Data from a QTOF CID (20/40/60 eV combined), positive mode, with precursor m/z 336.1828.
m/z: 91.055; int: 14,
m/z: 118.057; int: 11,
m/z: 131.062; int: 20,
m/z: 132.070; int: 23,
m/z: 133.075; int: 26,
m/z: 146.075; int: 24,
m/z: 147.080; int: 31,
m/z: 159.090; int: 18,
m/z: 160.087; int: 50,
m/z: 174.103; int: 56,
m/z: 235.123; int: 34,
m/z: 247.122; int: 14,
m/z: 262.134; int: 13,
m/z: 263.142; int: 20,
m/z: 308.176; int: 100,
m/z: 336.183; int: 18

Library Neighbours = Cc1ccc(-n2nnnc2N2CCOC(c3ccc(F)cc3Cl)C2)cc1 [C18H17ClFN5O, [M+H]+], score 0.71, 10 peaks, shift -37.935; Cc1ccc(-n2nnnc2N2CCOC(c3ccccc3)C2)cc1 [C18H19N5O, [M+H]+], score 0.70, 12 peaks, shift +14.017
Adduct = [M+H]+
Neutral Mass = 335.1746
Candidate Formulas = C16H22FN5O2 (-0.7 ppm), C19H21N5O (+2.7 ppm), C18H25NO5 (+6.7 ppm), C16H25N5OS (-7.3 ppm), C10H24F3N5O4 (-7.5 ppm); 26 CHNOPSFCl formulas within 10 ppm
Formula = C19H21N5O
Fragments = 147.080 C10H11O+, 91.055 C7H7+
Groups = benzene ring; morpholine
Smiles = Cc1ccc(-n2nnnc2N2CCOC(C)(c3ccccc3)C2)cc1
